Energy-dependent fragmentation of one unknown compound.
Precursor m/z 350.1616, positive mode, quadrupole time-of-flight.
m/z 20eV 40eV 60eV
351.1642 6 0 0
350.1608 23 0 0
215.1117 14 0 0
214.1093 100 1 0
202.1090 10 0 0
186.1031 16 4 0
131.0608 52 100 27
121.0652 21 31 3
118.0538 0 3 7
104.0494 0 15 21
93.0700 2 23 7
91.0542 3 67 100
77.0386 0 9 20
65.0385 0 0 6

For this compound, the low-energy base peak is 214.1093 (C11H12N5+) and the high-energy base peak is 91.0542 (C7H7+).
Question: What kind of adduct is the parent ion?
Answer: [M+H]+
Question: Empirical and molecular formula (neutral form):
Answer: C19H19N5O2
Question: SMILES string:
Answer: n1nnn(C2CC2)c1-c1ccccc1NC(=O)COc1ccc(C)cc1
